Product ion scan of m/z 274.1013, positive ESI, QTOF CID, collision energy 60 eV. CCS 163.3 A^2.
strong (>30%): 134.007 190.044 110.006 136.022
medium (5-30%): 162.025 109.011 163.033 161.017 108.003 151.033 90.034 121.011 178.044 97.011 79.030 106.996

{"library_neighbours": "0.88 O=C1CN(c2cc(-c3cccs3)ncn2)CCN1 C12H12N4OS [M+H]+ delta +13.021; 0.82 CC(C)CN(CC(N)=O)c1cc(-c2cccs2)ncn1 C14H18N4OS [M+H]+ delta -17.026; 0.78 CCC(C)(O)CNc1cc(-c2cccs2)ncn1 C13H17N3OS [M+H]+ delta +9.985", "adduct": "[M+H]+", "formula": "C14H15N3OS", "groups": "alcohol; piperidine; thiophene; pyrimidine", "smiles": "OC12CC1CCN(c1cc(-c3cccs3)ncn1)C2"}
